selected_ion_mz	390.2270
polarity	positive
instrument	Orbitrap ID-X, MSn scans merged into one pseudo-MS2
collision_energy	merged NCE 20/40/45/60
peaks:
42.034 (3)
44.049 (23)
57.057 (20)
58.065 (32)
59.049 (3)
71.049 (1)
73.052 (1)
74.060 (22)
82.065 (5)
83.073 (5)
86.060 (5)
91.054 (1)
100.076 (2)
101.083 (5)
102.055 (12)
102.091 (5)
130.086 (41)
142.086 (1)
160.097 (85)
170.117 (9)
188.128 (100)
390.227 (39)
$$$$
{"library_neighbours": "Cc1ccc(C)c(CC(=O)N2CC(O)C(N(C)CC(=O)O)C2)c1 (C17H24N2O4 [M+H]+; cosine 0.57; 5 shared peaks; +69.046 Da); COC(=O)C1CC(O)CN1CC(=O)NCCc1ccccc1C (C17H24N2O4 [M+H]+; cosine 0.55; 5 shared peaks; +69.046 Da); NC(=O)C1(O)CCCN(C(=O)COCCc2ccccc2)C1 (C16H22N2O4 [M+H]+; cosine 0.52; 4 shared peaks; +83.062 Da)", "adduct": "[M]+", "formula": "C22H32NO5+", "fragments": "188.128 C9H18NO3+, 160.097 C7H14NO3+, 130.086 C6H12NO2+, 102.055 C4H8NO2+, 74.060 C3H8NO+, 58.065 C3H8N+, 57.057 C3H7N+, 44.049 C2H6N+", "smiles": "CCOC(=O)C[N+]1(C)CCC(OC(=O)C(O)(c2ccccc2)C2CCCC2)C1", "name": "Sofpironium"}
